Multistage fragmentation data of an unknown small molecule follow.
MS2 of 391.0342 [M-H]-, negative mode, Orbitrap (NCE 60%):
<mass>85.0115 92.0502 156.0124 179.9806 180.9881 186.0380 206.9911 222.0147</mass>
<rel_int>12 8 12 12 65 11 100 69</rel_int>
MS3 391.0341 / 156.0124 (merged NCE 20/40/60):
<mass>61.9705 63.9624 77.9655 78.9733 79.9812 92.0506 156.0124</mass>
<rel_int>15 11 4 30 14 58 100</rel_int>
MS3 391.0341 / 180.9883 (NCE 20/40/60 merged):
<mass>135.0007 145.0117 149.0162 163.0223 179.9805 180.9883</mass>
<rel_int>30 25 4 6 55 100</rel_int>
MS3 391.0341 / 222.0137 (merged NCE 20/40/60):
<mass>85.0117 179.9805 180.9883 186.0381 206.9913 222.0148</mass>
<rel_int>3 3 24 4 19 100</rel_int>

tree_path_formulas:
C18H16ClN2O2S2-, minus C12H10ClNS gives C6H6NO2S-
C18H16ClN2O2S2-, minus C7H7NO2S gives C11H9ClNS-
1. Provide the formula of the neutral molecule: C18H17ClN2O2S2
2. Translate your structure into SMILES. Clc1ccc(-c2nc(C)c(CCNS(=O)(=O)c3ccccc3)s2)cc1
